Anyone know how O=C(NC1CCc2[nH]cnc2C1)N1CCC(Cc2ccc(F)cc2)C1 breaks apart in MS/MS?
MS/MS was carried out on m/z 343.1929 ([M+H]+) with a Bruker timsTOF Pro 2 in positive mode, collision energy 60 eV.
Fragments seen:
• x = 180.1189 int = 8 annotation = C11H15FN+
• x = 164.0821 int = 76 annotation = C8H10N3O+
• x = 163.0922 int = 10 annotation = C11H12F+
• x = 148.0672 int = 6 annotation = C10H9F+
• x = 135.0610 int = 24 annotation = C9H8F+
• x = 133.0453 int = 5 annotation = C9H6F+
• x = 123.0601 int = 7 annotation = C8H8F+
• x = 121.0764 int = 100 annotation = C7H9N2+
• x = 119.0603 int = 12 annotation = C7H7N2+
• x = 115.0545 int = 7 annotation = C9H7+
• x = 109.0450 int = 80 annotation = C7H6F+
• x = 104.0496 int = 37 annotation = C7H6N+
• x = 95.0605 int = 63 annotation = C5H7N2+
• x = 94.0654 int = 60 annotation = C6H8N+
• x = 93.0576 int = 4
• x = 91.0543 int = 4 annotation = C7H7+
• x = 81.0450 int = 4 annotation = C4H5N2+
• x = 80.0492 int = 6 annotation = C5H6N+
• x = 77.0385 int = 33 annotation = C6H5+
• x = 67.0542 int = 9 annotation = C5H7+
CCS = 183.1
